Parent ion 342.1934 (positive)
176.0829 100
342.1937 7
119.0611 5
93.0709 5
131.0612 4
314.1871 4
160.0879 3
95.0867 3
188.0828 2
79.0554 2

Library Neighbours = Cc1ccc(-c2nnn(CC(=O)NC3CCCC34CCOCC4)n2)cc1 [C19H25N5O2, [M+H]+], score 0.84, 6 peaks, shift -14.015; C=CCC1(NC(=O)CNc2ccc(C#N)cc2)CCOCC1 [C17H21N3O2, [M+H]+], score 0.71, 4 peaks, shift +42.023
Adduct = [M+H]+
Formula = C18H23N5O2
Precursor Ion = C18H24N5O2+
Fragments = 95.0867 C7H11+; 93.0709 C7H9+
Groups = amide, benzene ring
Smiles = O=C(Cn1nnnc1-c1ccccc1)NCC1CCOC2(CCC2)C1
Instrument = Bruker timsTOF Pro 2
Collision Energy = 20 eV
Ccs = 187.6
